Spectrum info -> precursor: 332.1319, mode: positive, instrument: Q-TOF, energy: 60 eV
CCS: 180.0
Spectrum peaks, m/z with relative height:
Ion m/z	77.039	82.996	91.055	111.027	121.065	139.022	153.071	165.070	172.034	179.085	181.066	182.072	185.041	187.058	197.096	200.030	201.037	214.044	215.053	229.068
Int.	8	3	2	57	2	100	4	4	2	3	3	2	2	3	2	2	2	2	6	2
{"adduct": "[M+H]+", "formula": "C18H21NO3S", "smiles": "O=C(c1csc(C)c1C)N1CCOC(c2cccc(OC)c2)C1"}
